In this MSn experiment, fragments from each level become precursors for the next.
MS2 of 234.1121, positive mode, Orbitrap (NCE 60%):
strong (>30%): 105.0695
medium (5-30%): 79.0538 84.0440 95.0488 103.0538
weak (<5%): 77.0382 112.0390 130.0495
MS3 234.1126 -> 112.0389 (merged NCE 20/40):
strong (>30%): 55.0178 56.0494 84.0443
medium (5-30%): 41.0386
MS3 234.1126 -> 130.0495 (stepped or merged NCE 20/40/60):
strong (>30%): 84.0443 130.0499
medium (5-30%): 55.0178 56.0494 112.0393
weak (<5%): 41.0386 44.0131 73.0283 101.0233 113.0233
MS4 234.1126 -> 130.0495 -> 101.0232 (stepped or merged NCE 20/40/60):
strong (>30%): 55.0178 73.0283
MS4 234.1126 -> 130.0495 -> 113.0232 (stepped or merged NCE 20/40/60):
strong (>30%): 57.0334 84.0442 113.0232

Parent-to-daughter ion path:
C13H16NO3+ -(C8H10O)-> C5H6NO2+
C13H16NO3+ -(C8H8)-> C5H8NO3+ -(CH3N)-> C4H5O3+
C13H16NO3+ -(C8H8)-> C5H8NO3+ -(H3N)-> C5H5O3+
Question: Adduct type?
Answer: [M+H]+
Question: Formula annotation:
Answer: C13H15NO3
Question: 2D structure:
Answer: CC(c1ccccc1)N1CC(C(=O)O)CC1=O
